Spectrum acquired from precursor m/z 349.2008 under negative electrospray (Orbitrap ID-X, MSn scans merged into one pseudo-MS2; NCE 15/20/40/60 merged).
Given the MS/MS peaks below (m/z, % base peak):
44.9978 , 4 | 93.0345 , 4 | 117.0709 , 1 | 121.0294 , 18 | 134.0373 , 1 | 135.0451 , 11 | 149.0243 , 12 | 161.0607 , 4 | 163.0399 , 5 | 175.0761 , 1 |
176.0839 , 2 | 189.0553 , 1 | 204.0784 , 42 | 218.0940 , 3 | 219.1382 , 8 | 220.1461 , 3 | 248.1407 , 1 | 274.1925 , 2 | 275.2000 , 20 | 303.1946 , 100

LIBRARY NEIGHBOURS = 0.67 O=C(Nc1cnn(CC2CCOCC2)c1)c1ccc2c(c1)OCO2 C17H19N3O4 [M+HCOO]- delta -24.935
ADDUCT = [M+HCOO]-
CANDIDATE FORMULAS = C13H29N4O2P (-0.7 ppm), C14H29ClN4O (-1.3 ppm), C17H30F2S (-3.4 ppm), C17H27F3O (+3.9 ppm), C19H28O3 (-4.1 ppm); 7 CHNOPSFCl formulas within 5 ppm
FORMULA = C19H28O3
RDBE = 6
NP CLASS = Polyketides > Aromatic polyketides
GROUPS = aldehyde; phenol; benzene ring; prenyl
NAME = Flavoglaucin
SMILES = CCCCCCCc1c(O)cc(CC=C(C)C)c(O)c1C=O
MAIN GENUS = Aspergillus
